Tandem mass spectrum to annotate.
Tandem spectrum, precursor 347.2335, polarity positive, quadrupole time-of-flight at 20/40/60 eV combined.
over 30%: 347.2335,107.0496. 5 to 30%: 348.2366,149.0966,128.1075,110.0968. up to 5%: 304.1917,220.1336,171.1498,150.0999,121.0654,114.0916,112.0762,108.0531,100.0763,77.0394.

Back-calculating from [M+H]+, 347.2335 - 1.0073 yields a neutral mass of 346.2262 Da.
20 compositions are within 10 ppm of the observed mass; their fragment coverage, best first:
C20H30N2O3 +1.7 ppm, 85%
C14H31N6O2P +4.7 ppm, 84%
C13H30N8OS -0.3 ppm, 82%
C13H27FN8O2 +6.1 ppm, 81%
C16H26N8O +9.4 ppm, 81%
Preferred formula C20H30N2O3 -- +1.7 ppm, RDBE 7, strongest fragment support.
The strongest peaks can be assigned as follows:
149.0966 C10H13O+, loss of C10H18N2O2
128.1075 C7H14NO+, loss of C13H17NO2
114.0916 C6H12NO+, loss of C14H19NO2
110.0968 C7H12N+, loss of C13H19NO3
107.0496 C7H7O+, loss of C13H24N2O2; hydroxybenzyl
Annotated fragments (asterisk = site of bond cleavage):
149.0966 *C(C)(C)Cc1ccc(O)cc1
114.0916 *OC1(*)CCN(C)CC1
110.0968 *CC1(*)CCN(C)CC1
107.0496 *Cc1ccc(O)cc1
Structure: CN1CCC2(CC1)CN(C(=O)C(C)(C)Cc1ccc(O)cc1)CCO2 (C20H30N2O3).
